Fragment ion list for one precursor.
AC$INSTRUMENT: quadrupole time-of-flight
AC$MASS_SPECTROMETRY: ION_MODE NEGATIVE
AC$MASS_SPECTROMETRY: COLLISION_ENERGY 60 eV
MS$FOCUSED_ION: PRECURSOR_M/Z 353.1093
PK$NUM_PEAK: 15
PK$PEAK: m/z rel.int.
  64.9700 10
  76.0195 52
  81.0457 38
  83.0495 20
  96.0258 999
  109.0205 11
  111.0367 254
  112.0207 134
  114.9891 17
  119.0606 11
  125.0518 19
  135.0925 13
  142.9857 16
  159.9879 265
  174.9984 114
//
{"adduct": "[M-H]-", "formula": "C15H19FN4O3S", "groups": "sulfonamide, pyridine, pyrazole, aryl fluoride", "name": "5-fluoro-N-{[(2R,3S)-2-(1-methyl-1H-pyrazol-5-yl)oxan-3-yl]methyl}pyridine-3-sulfonamide", "smiles": "Cn1nccc1C1OCCCC1CNS(=O)(=O)c1cncc(F)c1"}
